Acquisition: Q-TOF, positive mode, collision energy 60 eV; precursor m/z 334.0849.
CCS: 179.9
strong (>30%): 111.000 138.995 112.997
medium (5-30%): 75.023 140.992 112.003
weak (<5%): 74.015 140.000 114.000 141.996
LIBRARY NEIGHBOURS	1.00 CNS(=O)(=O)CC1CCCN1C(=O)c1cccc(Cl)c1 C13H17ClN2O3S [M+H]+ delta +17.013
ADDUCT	[M+H]+
FORMULA	C17H16ClNO4
FRAGMENTS	138.995 C7H4ClO+, 111.000 C6H4Cl+, 75.023 C6H3+, 74.015 C6H2+
SMILES	CCOC(=O)COc1cccc(NC(=O)c2cccc(Cl)c2)c1
